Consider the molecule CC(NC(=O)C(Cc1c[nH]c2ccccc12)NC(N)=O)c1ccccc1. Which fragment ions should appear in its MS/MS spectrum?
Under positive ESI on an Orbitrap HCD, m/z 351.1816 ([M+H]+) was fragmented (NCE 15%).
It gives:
- TALL: 308.1755 [C19H22N3O+], 291.1491 [C19H19N2O+], 230.0924 [C12H12N3O2+], 204.1130 [C11H14N3O+], 187.0865 [C11H11N2O+]
- MEDIUM: 247.1190 [C12H15N4O2+], 202.0974 [C11H12N3O+], 159.0915 [C10H11N2+], 130.0650 [C9H8N+], 105.0698 [C8H9+]
- SHORT: 220.1122, 122.0963 [C8H12N+]
